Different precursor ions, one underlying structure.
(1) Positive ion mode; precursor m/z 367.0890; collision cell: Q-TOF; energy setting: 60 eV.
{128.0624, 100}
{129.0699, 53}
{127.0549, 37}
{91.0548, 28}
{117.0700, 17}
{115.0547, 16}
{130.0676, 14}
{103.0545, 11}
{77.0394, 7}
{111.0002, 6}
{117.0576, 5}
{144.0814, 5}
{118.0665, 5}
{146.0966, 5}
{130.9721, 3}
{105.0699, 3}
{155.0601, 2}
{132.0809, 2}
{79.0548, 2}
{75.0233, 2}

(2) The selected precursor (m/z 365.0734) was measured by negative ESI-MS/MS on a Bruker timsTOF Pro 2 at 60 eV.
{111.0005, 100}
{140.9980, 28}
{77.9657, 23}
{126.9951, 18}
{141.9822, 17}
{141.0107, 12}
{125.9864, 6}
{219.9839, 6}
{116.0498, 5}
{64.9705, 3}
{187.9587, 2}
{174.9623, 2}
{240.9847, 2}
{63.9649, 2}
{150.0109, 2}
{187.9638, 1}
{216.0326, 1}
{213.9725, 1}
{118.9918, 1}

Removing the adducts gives 366.0817 from 367.0890 as [M+H]+; 366.0807 from 365.0734 as [M-H]-.
Question: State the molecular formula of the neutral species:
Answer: C17H19ClN2O3S
Question: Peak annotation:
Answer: from the [M+H]+ precursor, 129.0699 C10H9+; 128.0624 C10H8+; 127.0549 C10H7+; 117.0700 C9H9+; 91.0548 C7H7+
Question: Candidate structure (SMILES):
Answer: COc1ccc(Cl)cc1S(=O)(=O)NC1CNCC1c1ccccc1
